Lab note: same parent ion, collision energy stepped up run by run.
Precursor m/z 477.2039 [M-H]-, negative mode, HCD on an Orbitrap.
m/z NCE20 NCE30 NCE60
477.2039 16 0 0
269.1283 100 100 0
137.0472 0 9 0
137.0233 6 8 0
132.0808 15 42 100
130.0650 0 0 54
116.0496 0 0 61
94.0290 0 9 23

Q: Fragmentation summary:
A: 269.1283 C16H17N2O2-
Q: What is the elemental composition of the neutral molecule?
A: C27H30N2O6
Q: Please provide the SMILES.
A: COc1ccc(CCNC(=O)COc2coc(CN3c4ccccc4CC3C)cc2=O)cc1OC
